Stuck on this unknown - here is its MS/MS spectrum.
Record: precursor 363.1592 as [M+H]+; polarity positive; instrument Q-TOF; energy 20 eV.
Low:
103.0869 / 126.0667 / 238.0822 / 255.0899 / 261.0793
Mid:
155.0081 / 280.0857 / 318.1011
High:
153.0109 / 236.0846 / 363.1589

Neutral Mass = 362.1510
Precursor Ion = C18H24ClN4O2+
Fragments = 318.1011 C16H17ClN3O2+; 236.0846 C13H15ClNO+; 153.0109 C8H6ClO+
Formula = C18H23ClN4O2
Rdbe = 9
Groups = amide; tertiary amine; benzene ring; piperidine; aryl chloride
Smiles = Cc1ccc(C(=O)N2CCCCC2c2nnc(CN(C)C)o2)cc1Cl
Name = ({5-[1-(3-chloro-4-methylbenzoyl)piperidin-2-yl]-1,3,4-oxadiazol-2-yl}methyl)dimethylamine
